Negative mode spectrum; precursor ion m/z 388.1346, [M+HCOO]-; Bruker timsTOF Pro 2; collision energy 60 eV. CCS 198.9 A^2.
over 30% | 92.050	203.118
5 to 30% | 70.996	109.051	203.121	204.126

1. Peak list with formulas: 203.118 C12H15N2O-; 92.050 C6H6N-
2. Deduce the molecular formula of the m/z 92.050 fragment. C6H6N-
3. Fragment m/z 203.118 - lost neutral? C7H7NO3S
4. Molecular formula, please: C18H21N3O2S
5. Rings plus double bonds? 10
6. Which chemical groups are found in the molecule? amide, benzene ring, piperidine, thiazole
7. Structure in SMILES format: Cc1nc(CC(=O)N2CCC(C(=O)Nc3ccccc3)CC2)cs1
